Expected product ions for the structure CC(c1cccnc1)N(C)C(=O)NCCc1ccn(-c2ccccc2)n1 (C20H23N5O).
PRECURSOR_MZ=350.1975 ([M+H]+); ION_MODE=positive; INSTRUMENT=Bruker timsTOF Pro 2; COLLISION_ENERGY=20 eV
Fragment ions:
| mz | RelativeIntensity | ion |
| :--- | :--- | :--- |
| 106.065 | 0.15 | C7H8N+ |
| 108.081 | 0.04 | C7H10N+ |
| 137.108 | 0.60 | C8H13N2+ |
| 171.092 | 0.03 | C11H11N2+ |
| 188.119 | 0.19 | C11H14N3+ |
| 214.098 | 1.00 | C12H12N3O+ |
| 245.140 | 0.10 | C13H17N4O+ |
| 350.197 | 0.10 | C20H24N5O+ |
